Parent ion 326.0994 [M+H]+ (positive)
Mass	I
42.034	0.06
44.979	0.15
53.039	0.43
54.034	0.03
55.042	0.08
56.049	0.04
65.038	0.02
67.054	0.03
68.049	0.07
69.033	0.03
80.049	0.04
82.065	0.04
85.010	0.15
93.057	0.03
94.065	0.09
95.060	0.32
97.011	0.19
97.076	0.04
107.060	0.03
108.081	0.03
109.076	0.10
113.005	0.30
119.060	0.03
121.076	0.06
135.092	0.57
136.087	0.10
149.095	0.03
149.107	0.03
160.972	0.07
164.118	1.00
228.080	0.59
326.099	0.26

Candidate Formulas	C14H11N7O3 (-0.7 ppm), C14H19N3O2S2 (+0.8 ppm), C11H20NO8P (-1.6 ppm), C19H13F2NO2 (+2.1 ppm), C11H20FN3O3S2 (-2.7 ppm); 35 CHNOPSFCl formulas within 5 ppm
Formula	C14H19N3O2S2
Smiles	Cc1ccc(S(=O)(=O)N2CCCC(c3ccn(C)n3)C2)s1
Instrument	Orbitrap ID-X, MSn scans merged into one pseudo-MS2
Collision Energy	merged NCE 20/40/45/60
